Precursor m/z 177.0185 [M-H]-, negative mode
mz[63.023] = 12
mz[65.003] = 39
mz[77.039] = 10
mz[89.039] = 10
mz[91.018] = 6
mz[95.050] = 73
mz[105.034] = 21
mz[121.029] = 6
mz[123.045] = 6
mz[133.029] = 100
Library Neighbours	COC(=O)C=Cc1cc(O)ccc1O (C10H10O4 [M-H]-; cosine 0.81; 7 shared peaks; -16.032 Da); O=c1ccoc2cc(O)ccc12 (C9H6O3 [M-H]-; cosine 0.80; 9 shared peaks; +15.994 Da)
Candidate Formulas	C10H7FS (+3.0 ppm), C7H8F2OS (-3.5 ppm), C9H6O4 (-4.7 ppm); 4 CHNOPSFCl formulas within 5 ppm
Formula	C9H6O4
Precursor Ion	C9H5O4-
Name	4-hydroxybenzofuran-3-carboxylic Acid
Smiles	O=C(O)c1coc2cccc(O)c12
Instrument	Orbitrap ID-X
Collision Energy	NCE 60%
